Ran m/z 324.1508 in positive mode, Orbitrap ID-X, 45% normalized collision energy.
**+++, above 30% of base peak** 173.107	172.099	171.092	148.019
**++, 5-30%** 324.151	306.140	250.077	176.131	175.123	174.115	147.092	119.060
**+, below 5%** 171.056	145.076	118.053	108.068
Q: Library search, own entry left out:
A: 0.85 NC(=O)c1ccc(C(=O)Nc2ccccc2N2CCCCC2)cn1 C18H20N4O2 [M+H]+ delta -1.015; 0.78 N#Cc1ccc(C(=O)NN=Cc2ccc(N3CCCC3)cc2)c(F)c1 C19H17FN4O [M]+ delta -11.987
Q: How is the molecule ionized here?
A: [M+H]+
Q: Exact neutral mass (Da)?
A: 323.1434
Q: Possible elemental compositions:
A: C19H18FN3O (+0.4 ppm), C12H26N3O3PS (+0.8 ppm), C21H22ClN (-1.7 ppm), C17H23FNO2P (-4.7 ppm); 17 CHNOPSFCl formulas within 5 ppm
Q: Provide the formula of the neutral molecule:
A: C19H18FN3O
Q: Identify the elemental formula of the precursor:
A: C19H19FN3O+
Q: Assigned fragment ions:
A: 173.107 C11H13N2+; 172.099 C11H12N2+; 171.092 C11H11N2+
Q: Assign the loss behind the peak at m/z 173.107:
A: C8H6FNO
Q: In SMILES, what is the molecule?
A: N#Cc1ccc(C(=O)Nc2ccccc2N2CCCCC2)c(F)c1
